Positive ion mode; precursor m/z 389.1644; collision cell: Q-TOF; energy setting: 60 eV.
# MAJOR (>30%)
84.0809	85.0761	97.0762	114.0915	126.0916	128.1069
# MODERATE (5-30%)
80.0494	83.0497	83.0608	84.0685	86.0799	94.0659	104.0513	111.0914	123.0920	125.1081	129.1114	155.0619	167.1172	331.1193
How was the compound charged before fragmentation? [M+H]+. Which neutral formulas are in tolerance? C19H24N4O3S (+0.5 ppm), C16H22F2N4O5 (+3.3 ppm), C20H25N2O4P (+5.0 ppm); 113 CHNOPSFCl formulas within 10 ppm. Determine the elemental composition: C19H24N4O3S. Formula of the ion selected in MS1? C19H25N4O3S+. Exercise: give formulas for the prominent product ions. 114.0915 C6H12NO+; 85.0761 C4H9N2+; 84.0809 C5H10N+. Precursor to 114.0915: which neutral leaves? C13H13N3O2S. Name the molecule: 5-{[4-(oxan-4-yl)piperazin-1-yl]sulfonyl}-2-phenylpyrimidine. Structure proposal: O=S(=O)(c1cnc(-c2ccccc2)nc1)N1CCN(C2CCOCC2)CC1.
